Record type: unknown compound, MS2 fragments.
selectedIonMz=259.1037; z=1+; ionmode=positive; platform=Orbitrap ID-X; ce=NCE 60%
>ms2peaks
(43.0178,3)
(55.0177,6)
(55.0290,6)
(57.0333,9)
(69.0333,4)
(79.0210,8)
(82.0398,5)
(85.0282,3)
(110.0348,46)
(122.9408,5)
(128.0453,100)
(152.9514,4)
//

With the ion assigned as [M+H]+, the free molecule has mass 259.1037 - 1.0073 = 258.0964.
Within 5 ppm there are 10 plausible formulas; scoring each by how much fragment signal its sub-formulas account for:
C9H14N4O5 0.0 ppm, 92%
C7H16F2N4O2S +0.9 ppm, 20%
C8H20FN2O2PS -1.1 ppm, 22%
m/z 110.0348 unexplained by C8H20FN2O2PS; explained by C9H14N4O5 as C4H4N3O+.
Consensus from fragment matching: C9H14N4O5 (0.0 ppm error, RDBE 5).
Product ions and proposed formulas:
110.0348 C4H4N3O+, loss of C5H11NO4
85.0282 C4H5O2+, loss of C5H10N4O3
82.0398 C3H4N3+, loss of C6H11NO5
69.0333 C4H5O+, loss of C5H10N4O4
57.0333 C3H5O+, loss of C6H10N4O4
55.0177 C3H3O+, loss of C6H12N4O4
43.0178 C2H3O+, loss of C7H12N4O4
List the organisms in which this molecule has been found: Neurospora crassa
Everything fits Acadesine, C9H14N4O5, SMILES OC1C(CO)OC(n2cnc(C(N)=O)c2N)C1O.
